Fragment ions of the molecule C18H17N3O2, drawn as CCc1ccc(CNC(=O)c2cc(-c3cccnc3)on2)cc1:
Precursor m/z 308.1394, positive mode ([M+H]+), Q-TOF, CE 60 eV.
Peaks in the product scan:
- S >30%: 78.034 [C5H4N+] 79.043 [C5H5N+] 80.050 [C5H6N+] 91.055 [C7H7+] 92.050 129.045 [C8H5N2+] 147.056 [C8H7N2O+]
- M 5-30%: 102.034 [C7H4N+] 104.056 105.045 119.061 [C7H7N2+] 119.086 [C9H11+]
Collision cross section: 192.0
